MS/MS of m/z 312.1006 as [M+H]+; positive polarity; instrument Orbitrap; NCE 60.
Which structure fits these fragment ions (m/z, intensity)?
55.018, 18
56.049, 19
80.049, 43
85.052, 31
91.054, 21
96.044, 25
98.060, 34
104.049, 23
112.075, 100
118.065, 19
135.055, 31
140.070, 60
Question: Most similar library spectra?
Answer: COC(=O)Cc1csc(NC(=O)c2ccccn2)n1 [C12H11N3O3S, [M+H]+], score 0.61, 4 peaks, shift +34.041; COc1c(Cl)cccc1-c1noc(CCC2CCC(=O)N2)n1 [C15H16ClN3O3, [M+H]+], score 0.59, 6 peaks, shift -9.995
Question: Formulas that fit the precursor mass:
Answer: C16H13F4NO (0.0 ppm), C11H19FNO6P (-0.3 ppm), C8H18ClN7O2S (+0.6 ppm), C13H17N3O4S (-2.1 ppm), C13H23ClFNS2 (-3.6 ppm); 24 CHNOPSFCl formulas within 5 ppm
Question: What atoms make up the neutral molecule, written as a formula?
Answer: C13H17N3O4S
Question: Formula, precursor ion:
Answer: C13H18N3O4S+
Question: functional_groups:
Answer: amide; sulfonamide; pyridine; morpholine
Question: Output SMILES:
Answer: CNS(=O)(=O)c1ccc(C(=O)N2CCOCC23CC3)cn1
